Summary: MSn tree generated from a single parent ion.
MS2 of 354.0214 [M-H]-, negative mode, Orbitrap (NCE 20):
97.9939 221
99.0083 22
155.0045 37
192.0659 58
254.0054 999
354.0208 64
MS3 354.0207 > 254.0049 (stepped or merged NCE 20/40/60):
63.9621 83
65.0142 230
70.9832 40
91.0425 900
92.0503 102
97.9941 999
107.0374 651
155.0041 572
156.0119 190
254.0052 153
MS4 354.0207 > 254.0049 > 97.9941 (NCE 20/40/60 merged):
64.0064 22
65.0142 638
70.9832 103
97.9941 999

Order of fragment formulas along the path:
C13H12N3O5S2- -(C4H4O3)-> C9H8N3O2S2- -(C6H6NO2S)-> C3H2N2S-
{"formula": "C13H13N3O5S2", "smiles": "O=C(O)CCC(=O)Nc1ccc(S(=O)(=O)Nc2nccs2)cc1", "name": "succinylsulfathiazole"}
